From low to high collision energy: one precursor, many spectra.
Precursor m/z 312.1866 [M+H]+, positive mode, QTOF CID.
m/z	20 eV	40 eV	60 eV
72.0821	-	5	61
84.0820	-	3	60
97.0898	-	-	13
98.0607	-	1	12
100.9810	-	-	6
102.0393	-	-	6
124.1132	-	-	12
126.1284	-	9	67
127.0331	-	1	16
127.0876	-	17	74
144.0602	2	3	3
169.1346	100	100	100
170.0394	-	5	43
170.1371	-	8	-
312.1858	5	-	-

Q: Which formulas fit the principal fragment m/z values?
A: 170.0394 C6H8N3OS+, 169.1346 C9H17N2O+, 127.0876 C6H11N2O+, 127.0331 C5H7N2S+, 126.1284 C8H16N+, 124.1132 C8H14N+, 98.0607 C5H8NO+, 97.0898 C6H11N+
Q: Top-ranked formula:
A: C14H25N5OS
Q: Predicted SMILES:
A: CCC(CNC(=O)Nc1nnc(C(C)C)s1)N1CCCC1
